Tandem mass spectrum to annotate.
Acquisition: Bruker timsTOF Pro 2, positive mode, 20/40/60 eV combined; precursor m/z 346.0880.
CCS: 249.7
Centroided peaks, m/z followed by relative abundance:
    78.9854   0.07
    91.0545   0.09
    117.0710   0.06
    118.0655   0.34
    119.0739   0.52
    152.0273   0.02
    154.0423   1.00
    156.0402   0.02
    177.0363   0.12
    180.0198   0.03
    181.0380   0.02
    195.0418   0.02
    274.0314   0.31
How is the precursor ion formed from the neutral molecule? [M+H]+. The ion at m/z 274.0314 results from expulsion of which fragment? C4H8O. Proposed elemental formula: C15H20ClNO4S. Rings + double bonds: 6. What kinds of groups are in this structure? amide; sulfone; benzene ring; morpholine; aryl chloride. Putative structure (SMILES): CC1(C)COC(c2cccc(Cl)c2)CN1C(=O)CS(C)(=O)=O. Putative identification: 1-[2-(3-chlorophenyl)-5,5-dimethylmorpholin-4-yl]-2-methanesulfonylethan-1-one.
